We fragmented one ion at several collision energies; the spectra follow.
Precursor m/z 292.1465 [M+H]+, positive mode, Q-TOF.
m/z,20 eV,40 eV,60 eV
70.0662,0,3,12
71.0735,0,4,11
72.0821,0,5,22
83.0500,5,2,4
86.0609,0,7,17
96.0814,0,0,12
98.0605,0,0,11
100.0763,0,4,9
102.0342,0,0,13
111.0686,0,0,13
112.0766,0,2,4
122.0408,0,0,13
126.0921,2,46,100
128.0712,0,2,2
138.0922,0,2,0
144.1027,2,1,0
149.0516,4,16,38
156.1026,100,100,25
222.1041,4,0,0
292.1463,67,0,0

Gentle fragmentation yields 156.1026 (C8H14NO2+) as the main ion, while stronger fragmentation makes 126.0921 (C7H12NO+) the main ion.
Q: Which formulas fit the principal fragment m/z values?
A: 156.1026 C8H14NO2+; 149.0516 C8H6FN2+; 126.0921 C7H12NO+; 111.0686 C6H9NO+; 102.0342 C7H4N+; 98.0605 C5H8NO+; 96.0814 C6H10N+; 86.0609 C4H8NO+
Q: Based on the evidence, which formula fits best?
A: C15H18FN3O2
Q: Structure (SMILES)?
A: O1CCN(Cc2nc3c(F)cccc3[nH]2)CC12CCOC2
